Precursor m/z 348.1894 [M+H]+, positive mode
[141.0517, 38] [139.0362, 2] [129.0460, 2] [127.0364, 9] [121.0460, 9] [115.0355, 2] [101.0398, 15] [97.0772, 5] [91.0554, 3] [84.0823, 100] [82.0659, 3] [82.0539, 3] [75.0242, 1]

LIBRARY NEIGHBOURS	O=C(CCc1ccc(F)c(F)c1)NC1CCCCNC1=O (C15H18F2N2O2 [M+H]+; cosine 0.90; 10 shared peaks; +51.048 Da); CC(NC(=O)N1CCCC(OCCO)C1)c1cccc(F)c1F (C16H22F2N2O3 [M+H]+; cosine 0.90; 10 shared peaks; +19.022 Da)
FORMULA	C19H23F2N3O
SMILES	CCc1nccn1C1CCCN(C(=O)CCc2cccc(F)c2F)C1
INSTRUMENT	Bruker timsTOF Pro 2
COLLISION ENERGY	60 eV
CCS	175.3
